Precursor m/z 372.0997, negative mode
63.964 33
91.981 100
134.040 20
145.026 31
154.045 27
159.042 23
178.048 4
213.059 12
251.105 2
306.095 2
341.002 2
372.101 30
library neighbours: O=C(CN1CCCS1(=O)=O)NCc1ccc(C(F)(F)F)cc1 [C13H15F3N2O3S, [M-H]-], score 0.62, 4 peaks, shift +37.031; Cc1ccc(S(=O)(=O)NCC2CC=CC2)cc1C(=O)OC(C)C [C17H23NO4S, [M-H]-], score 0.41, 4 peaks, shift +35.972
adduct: [M-H]-
formula: C16H18F3N3O2S
fragments: 159.042 C8H6F3-; 145.026 C7H4F3-; 91.981 CH2NO2S-; 63.964 O2S-
smiles: O=S(=O)(Cc1ccccc1C(F)(F)F)NCC1CCn2ccnc2C1
instrument: Bruker timsTOF Pro 2
collision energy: 40 eV
ccs: 189.3
